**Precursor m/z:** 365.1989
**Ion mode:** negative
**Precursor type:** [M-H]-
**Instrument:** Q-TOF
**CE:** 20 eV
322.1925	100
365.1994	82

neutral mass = 366.2056
candidate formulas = C21H26N4O2 (+1.6 ppm), C20H30O6 (+5.3 ppm), C16H32FN2O4P (-6.0 ppm); 42 CHNOPSFCl formulas within 10 ppm
formula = C21H26N4O2
precursor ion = C21H25N4O2-
fragments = 322.1925 C20H24N3O-
neutral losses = CHNO (isocyanic acid) to 322.1925
name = 4-(carbamoylamino)-N-{[1-(2-phenylethyl)pyrrolidin-3-yl]methyl}benzamide
smiles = NC(=O)Nc1ccc(C(=O)NCC2CCN(CCc3ccccc3)C2)cc1
